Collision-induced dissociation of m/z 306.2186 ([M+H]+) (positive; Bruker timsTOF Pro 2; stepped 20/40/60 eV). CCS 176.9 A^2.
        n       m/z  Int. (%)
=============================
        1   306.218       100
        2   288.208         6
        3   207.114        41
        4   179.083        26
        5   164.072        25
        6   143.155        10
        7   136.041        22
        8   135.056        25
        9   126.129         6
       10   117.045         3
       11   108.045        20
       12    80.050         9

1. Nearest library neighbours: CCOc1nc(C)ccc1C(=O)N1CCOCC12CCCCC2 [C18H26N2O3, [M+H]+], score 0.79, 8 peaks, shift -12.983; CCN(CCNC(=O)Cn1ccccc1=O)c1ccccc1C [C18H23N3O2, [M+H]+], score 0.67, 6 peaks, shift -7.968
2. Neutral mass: 305.2103
3. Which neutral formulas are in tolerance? C10H27N9S (+1.0 ppm), C17H27N3O2 (+3.3 ppm), C12H28ClN7 (+6.1 ppm), C22H27N (-9.9 ppm); 10 CHNOPSFCl formulas within 10 ppm
4. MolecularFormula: C17H27N3O2
5. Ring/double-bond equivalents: 6
6. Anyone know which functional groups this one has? amide, tertiary amine, pyridine, pyrrolidine
7. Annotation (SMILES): CCOc1cccc(CC(=O)NCCN2CCCC2(C)C)n1
